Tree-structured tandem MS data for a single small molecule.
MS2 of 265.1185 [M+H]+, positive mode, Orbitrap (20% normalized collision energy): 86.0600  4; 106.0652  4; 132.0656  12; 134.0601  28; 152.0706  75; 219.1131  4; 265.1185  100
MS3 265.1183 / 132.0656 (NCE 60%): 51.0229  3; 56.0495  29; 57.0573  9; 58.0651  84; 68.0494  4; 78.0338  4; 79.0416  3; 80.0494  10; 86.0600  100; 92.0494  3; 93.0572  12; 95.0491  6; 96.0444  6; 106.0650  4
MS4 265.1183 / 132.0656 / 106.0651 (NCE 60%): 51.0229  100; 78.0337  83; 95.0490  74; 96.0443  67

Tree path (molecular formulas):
C13H17N2O4+, minus C8H7NO gives C5H10NO3+
What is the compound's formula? C13H16N2O4. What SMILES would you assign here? C(=O)(CCc1cccnc1)N1CCOCC1C(=O)O.
